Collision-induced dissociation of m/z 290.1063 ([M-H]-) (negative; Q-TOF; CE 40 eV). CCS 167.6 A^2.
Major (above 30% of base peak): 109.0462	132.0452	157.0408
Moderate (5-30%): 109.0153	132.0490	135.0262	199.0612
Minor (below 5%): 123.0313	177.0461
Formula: C13H14FN5O2
Smiles: CNC(=O)Cn1cnc(NC(=O)Cc2ccccc2F)n1
